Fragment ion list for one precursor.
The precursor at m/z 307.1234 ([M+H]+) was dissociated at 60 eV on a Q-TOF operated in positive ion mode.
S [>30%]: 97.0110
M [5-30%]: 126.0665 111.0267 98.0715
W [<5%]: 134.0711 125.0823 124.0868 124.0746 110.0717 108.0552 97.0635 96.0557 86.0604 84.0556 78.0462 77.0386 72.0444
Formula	C14H18N4O2S
Smiles	Cc1n[nH]c(C2CN(C(=O)CCc3ccsc3)CCO2)n1
